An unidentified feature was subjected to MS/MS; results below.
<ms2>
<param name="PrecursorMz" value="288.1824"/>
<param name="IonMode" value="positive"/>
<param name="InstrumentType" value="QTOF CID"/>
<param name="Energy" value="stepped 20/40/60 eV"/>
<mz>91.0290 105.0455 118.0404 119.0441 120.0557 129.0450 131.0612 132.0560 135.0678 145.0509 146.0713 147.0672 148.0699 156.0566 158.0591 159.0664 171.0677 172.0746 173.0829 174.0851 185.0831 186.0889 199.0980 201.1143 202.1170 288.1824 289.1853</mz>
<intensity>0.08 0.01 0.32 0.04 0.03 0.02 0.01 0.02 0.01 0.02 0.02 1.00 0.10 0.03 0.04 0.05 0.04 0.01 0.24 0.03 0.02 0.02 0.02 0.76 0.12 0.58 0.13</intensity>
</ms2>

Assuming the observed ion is [M+H]+, M is 288.1824 - 1.0073 = 287.1751 Da.
Mass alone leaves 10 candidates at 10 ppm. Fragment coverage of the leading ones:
C15H21N5O +1.8 ppm, 87%
C12H22FN5O2 -2.2 ppm, 68%
C13H26N3O2P -4.0 ppm, 68%
C14H26ClN3O -4.6 ppm, 68%
The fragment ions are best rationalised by C15H21N5O (delta +1.8 ppm, RDBE 8).
Going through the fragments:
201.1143 C11H13N4+, loss of C4H9NO
173.0829 C9H9N4+, loss of C6H13NO
171.0677 C9H7N4+, loss of C6H15NO
159.0664 C8H7N4+, loss of C7H15NO
147.0672 C7H7N4+, loss of C8H15NO
118.0404 C6H4N3+, loss of C9H18N2O
91.0290 C5H3N2+, loss of C10H19N3O
For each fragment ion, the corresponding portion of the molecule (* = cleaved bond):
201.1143 *C1CCN(c2ccc(C#N)c(N)n2)CC1
118.0404 *c1ccc(C#N)c(N)n1
91.0290 *c1ccc(*)c(N)n1
Answer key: 2-amino-6-[4-(3-hydroxypyrrolidin-1-yl)piperidin-1-yl]pyridine-3-carbonitrile (C15H21N5O); SMILES N#Cc1ccc(N2CCC(N3CCC(O)C3)CC2)nc1N
